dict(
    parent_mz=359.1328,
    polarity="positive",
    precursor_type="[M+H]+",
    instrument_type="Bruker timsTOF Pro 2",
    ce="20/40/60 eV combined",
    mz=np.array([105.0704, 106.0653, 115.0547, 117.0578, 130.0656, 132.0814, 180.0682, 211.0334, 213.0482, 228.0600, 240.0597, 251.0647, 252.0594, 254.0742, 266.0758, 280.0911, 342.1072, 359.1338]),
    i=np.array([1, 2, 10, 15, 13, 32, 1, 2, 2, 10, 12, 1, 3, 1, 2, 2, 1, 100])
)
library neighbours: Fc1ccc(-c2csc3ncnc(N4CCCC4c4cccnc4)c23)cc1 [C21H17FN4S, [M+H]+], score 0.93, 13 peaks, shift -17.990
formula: C21H18N4S
fragments: 240.0597 C13H10N3S+; 228.0600 C12H10N3S+; 132.0814 C9H10N+; 130.0656 C9H8N+; 117.0578 C8H7N+
groups: benzene ring, pyridine, pyrrolidine, thiophene, pyrimidine
smiles: c1ccc(-c2csc3ncnc(N4CCCC4c4cccnc4)c23)cc1
